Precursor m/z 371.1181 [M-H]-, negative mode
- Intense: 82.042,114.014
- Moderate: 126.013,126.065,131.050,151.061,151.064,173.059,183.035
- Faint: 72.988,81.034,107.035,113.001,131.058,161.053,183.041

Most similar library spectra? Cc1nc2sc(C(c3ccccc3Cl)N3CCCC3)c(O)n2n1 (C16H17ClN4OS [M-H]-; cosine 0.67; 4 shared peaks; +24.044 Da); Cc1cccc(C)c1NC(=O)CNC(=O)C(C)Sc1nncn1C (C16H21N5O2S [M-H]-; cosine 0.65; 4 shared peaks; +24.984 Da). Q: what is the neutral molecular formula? C18H20N4O3S. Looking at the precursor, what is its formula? C18H19N4O3S-. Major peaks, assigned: 183.035 C6H7N4OS-, 173.059 C11H9O2-, 151.064 C6H7N4O-, 131.050 C9H7O-, 126.013 C4H4N3S-, 114.014 C3H4N3S-, 82.042 C3H4N3-. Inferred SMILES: Cc1ccc2c(CSc3nnc(C)n3CC(=O)N(C)C)cc(=O)oc2c1. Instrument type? Bruker timsTOF Pro 2. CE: 60 eV. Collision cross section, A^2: 184.6.
